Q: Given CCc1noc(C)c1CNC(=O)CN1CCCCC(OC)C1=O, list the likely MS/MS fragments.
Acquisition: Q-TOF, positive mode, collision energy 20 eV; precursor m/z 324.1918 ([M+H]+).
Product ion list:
m/z: 96.0450,98.0969,124.0765,128.1079,156.1027,184.0975,191.0826,209.0925,234.1242,252.1351,306.1813,324.1919
RelativeIntensity: 0.09,0.06,0.05,0.22,0.46,1.00,0.10,0.06,0.05,0.04,0.46,0.17
Collision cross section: 177.7
